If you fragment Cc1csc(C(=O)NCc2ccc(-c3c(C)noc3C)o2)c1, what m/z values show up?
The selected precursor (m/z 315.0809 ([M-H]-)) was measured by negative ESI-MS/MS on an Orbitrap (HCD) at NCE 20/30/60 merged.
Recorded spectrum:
n	m/z	Relative intensity
1	97.011	100
2	315.080	49
3	41.998	46
4	56.980	17
5	162.055	17
6	125.035	15
